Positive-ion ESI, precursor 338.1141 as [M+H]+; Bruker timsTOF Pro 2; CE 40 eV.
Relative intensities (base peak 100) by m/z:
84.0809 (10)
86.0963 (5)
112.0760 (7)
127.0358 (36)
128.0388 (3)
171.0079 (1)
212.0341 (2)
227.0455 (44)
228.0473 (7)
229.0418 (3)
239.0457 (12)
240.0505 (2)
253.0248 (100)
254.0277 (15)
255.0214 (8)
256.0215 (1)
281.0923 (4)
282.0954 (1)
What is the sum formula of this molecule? C16H17F2N3OS. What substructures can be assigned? urea; benzene ring; thiazole; aryl fluoride. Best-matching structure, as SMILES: CN(CC1CC1)C(=O)Nc1ncc(Cc2c(F)cccc2F)s1.
